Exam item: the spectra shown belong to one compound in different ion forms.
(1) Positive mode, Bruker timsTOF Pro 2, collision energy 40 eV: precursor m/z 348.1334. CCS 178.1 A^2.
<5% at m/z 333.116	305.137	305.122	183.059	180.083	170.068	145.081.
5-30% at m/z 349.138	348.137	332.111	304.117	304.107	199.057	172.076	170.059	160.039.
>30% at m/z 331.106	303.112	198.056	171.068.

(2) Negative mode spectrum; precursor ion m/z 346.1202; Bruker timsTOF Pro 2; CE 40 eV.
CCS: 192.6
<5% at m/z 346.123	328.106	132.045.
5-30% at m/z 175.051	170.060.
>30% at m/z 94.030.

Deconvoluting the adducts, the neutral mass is 347.1261 from 348.1334 as [M+H]+; 347.1275 from 346.1202 as [M-H]-.
Formula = C20H17N3O3
Fragments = from the [M+H]+ precursor, 331.106 C20H15N2O3+, 303.112 C19H15N2O2+, 198.056 C12H8NO2+, 171.068 C11H9NO+, 170.059 C11H8NO+
Smiles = Cc1c(NC(=O)c2cccc(Oc3ccncc3)c2)cccc1C(N)=O
Name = 2-methyl-3-[3-(pyridin-4-yloxy)benzamido]benzamide
